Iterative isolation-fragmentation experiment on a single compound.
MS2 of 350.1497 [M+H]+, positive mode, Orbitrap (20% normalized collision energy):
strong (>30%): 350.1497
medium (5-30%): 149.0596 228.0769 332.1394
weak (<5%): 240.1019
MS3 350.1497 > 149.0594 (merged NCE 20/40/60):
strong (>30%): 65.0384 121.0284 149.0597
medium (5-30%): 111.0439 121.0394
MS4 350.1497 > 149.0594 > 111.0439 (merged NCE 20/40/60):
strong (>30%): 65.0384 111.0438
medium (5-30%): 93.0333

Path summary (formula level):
C20H20N3O3+ -(C11H11N3O)-> C9H9O2+ -(C3H2)-> C6H7O2+
Formula	C20H19N3O3
Smiles	CCOc1ccc(C(=O)Nc2ccc(Oc3ccc(C)nn3)cc2)cc1
